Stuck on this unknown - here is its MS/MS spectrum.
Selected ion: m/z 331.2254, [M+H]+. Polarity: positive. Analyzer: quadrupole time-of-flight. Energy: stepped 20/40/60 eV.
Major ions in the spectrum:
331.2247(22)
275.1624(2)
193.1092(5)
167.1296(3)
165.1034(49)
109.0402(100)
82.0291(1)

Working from [M+H]+: M = 331.2254 - 1.0073 = 330.2181 Da.
Searched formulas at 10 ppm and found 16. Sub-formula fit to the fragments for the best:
C14H27FN6O2 +0.5 ppm, 95%
C15H31N4O2P -1.0 ppm, 97%
C17H26N6O +4.0 ppm, 100%
C14H30N6OS -6.2 ppm, 95%
Taking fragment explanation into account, C17H26N6O ranks highest (+4.0 ppm; RDBE 8).
Main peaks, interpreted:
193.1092 C9H13N4O+, loss of C8H14N2
165.1034 C9H13N2O+, loss of C8H14N4
109.0402 C5H5N2O+, loss of C12H22N4
Likely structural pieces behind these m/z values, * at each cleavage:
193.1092 *C(=O)N1CCCCC1c1n[nH]c(C)n1
165.1034 *C(=O)c1cn(C(C)(C)C)nc1C
109.0402 *C(=O)c1cn(*)nc1C
Here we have 1-(1-tert-butyl-3-methyl-1H-pyrazole-4-carbonyl)-2-(5-methyl-1H-1,2,4-triazol-3-yl)piperidine, C17H26N6O, whose SMILES is Cc1nc(C2CCCCN2C(=O)c2cn(C(C)(C)C)nc2C)n[nH]1.
